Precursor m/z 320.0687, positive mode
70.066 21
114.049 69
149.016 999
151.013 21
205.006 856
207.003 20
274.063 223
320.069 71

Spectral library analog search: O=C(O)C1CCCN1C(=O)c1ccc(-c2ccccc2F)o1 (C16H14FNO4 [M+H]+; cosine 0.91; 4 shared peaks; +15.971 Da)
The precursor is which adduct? [M+H]+
Molecule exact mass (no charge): 319.0611
Possible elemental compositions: C16H14ClNO4 (+0.9 ppm), C17H9F4NO (-1.9 ppm), C17H9N3O4 (+6.6 ppm), C10H20F2NO2PS2 (-8.4 ppm), C14H13ClF3NO2 (+8.6 ppm); 76 CHNOPSFCl formulas within 10 ppm
Empirical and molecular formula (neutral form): C16H14ClNO4
Peaks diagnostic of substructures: 70.066 = pyrrolinium (proline/pyrrolidine immonium)
Groups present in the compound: carboxylic acid, amide, benzene ring, pyrrolidine, furan, aryl chloride
SMILES: O=C(O)C1CCCN1C(=O)c1ccc(-c2ccccc2Cl)o1
Instrument: Bruker timsTOF Pro 2
Which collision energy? stepped 20/40/60 eV
Collision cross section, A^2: 243.0
